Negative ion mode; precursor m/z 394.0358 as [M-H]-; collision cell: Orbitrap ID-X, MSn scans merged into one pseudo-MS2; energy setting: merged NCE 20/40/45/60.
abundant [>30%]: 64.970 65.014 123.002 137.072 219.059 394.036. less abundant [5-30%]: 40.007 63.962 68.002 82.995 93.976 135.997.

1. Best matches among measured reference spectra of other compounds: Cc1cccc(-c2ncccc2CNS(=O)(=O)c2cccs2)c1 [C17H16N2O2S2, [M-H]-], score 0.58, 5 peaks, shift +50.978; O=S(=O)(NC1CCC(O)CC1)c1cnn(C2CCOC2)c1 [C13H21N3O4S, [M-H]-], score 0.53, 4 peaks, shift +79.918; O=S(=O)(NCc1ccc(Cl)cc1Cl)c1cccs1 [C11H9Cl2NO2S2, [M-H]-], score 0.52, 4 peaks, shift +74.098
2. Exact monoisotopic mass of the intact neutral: 395.0432
3. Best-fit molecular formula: C16H17N3O3S3
4. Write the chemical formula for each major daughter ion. 219.059 C11H11N2OS-, 137.072 C7H9N2O-, 123.002 C5H3N2S-, 65.014 C3HN2-, 64.970 HO2S-
5. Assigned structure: O=S(=O)(NCc1cccs1)c1cc(-c2noc(C3CCCC3)n2)cs1
6. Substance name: 4-(5-CYCLOPENTYL-1,2,4-OXADIAZOL-3-YL)-N-[(THIOPHEN-2-YL)METHYL]THIOPHENE-2-SULFONAMIDE
